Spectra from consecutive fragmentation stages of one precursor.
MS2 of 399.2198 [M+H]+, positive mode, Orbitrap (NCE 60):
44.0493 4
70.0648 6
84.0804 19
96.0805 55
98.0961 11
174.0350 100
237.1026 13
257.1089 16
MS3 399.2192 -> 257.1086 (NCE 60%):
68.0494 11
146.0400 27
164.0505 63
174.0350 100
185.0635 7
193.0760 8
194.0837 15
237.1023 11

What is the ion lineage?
C22H28FN4O2+ -(C7H14N2O)-> C15H14FN2O+
{"formula": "C22H27FN4O2", "smiles": "CN(C(=O)c1cc2cccnc2cc1F)C1CCN(CC(=O)N2CCCC2)CC1"}
